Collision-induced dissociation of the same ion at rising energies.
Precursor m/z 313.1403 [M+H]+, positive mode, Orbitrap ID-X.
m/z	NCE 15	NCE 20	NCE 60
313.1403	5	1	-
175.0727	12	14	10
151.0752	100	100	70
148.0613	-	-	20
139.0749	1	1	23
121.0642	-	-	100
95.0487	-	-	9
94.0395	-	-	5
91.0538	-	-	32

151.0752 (C9H11O2+) dominates at low energy and 121.0642 (C8H9O+) at high energy.
1. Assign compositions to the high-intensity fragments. 175.0727 C7H7N6+, 151.0752 C9H11O2+, 148.0613 C6H6N5+, 139.0749 C8H11O2+, 121.0642 C8H9O+, 91.0538 C7H7+
2. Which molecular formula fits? C15H16N6O2
3. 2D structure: COc1ccc(CNc2cc(-n3cncn3)ncn2)c(OC)c1
